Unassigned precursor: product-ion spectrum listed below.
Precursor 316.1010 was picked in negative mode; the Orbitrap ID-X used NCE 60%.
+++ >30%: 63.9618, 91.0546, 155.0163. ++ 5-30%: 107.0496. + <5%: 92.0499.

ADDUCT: [M-H]-
NEUTRAL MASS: 317.1086
PRECURSOR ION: C17H18NO3S-
FORMULA: C17H19NO3S
GROUPS: amide, benzene ring
NAME: N-phenyl-4-tosylbutanamide
SMILES: Cc1ccc(S(=O)(=O)CCCC(=O)Nc2ccccc2)cc1
